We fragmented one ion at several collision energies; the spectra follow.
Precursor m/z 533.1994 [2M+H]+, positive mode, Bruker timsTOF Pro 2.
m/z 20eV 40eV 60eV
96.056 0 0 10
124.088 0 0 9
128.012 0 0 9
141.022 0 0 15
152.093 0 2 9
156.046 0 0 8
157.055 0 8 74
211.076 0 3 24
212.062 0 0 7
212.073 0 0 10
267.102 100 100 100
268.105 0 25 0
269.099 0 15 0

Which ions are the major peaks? 267.102 C10H15N6OS+; 211.076 C7H11N6S+; 157.055 C5H9N4S+; 141.022 C4H5N4S+
What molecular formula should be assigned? C10H14N6OS
Annotated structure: CCc1nc(CSc2nnc(N)n2C2CC2)no1
